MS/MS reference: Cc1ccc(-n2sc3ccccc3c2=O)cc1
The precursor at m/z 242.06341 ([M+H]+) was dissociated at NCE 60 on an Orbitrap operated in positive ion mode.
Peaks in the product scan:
dominant (above 30% of base peak): 79.05409 [C6H7+], 91.05411 [C7H7+], 95.04902, 106.06506. intermediate (5-30%): 106.02872, 109.01058, 150.00099 [C7H4NOS+], 199.04541 [C12H9NS+].
